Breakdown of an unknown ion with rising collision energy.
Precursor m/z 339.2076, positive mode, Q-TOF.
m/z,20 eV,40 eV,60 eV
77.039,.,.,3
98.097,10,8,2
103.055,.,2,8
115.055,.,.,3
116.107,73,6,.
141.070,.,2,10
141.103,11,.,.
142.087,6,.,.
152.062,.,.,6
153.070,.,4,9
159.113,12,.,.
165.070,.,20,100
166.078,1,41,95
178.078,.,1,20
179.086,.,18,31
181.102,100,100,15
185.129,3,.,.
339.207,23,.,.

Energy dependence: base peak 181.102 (C14H13+) at low CE -> 165.070 (C13H9+) at high CE.
Q: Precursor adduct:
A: [M+H]+
Q: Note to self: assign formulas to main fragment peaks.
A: 181.102 C14H13+; 179.086 C14H11+; 178.078 C14H10+; 166.078 C13H10+; 165.070 C13H9+; 159.113 C7H15N2O2+; 141.103 C7H13N2O+; 116.107 C6H14NO+
Q: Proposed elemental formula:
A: C21H26N2O2
Q: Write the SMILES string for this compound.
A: CC(NC(=O)N(C)CC1CC(O)C1)c1ccc(-c2ccccc2)cc1
